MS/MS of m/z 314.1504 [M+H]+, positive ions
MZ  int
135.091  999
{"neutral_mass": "313.1426", "formula": "C17H19N3O3", "groups": "ester; amide; methoxy; benzene ring; pyrazole", "smiles": "COC(=O)c1ccc(C(=O)NCc2cc(C3CC3)n(C)n2)cc1", "instrument": "Orbitrap ID-X", "collision_energy": "30% (normalized)"}
